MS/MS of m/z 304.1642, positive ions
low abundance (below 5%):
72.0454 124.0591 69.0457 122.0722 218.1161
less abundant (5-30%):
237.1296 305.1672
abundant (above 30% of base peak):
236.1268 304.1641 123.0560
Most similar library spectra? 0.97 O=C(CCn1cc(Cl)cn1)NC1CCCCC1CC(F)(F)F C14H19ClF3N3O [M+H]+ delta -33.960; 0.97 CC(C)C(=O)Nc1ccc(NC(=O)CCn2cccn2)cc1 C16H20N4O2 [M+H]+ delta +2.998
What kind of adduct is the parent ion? [M+H]+
Candidate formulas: C13H25ClF3NO (-2.5 ppm), C14H20F3N3O (+3.6 ppm), C14H23F2N3S (-3.8 ppm); 22 CHNOPSFCl formulas within 10 ppm
What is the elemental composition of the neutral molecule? C14H20F3N3O
Main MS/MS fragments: 236.1268 C11H17F3NO+; 123.0560 C6H7N2O+
Annotation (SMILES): O=C(CCn1cccn1)NC1CCCCC1CC(F)(F)F
Instrument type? Bruker timsTOF Pro 2
Energy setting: 20 eV
